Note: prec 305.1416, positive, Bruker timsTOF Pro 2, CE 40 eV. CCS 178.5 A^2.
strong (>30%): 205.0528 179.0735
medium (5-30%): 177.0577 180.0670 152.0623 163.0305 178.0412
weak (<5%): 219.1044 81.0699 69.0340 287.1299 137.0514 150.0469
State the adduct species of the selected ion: [M+H]+. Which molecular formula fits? C15H17FN4O2. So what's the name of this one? rac-(2R,3S)-2-ethyl-N-[2-fluoro-4-(1H-1,2,4-triazol-3-yl)phenyl]oxolane-3-carboxamide. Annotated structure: C(C)C1OCCC1C(=O)Nc1ccc(-c2nc[nH]n2)cc1F.
